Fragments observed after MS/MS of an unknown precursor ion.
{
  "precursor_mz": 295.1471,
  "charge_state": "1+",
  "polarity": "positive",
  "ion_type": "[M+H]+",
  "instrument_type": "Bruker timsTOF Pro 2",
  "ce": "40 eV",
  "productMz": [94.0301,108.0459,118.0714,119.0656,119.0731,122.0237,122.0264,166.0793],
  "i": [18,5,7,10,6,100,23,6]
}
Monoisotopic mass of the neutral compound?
294.1402
Q: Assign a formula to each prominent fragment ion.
122.0237 C6H4NO2+, 119.0731 C8H9N+, 108.0459 C6H6NO+, 94.0301 C5H4NO+
Give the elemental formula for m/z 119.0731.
C8H9N+
Determine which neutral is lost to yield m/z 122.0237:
C9H19NS
Neutral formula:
C15H22N2O2S
How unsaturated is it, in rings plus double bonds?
6
Proposed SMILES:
CC(C)(C)Oc1ccc(C(=O)N2CCCSCC2)cn1
